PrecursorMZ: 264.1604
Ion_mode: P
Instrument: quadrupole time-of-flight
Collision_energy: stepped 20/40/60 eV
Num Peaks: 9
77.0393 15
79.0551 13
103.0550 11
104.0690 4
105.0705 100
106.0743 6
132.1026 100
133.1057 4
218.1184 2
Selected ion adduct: [M+H]+. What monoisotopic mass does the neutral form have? 263.1521. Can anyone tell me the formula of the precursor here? C15H22NO3+. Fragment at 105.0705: C8H9+. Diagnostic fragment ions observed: 77.0393 = phenyl. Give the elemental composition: C15H21NO3. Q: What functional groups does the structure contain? ester; amide; benzene ring. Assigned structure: CCOC(=O)CN(CC)C(=O)Cc1ccc(C)cc1. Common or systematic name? ethyl 2-[N-ethyl-2-(4-methylphenyl)acetamido]acetate.
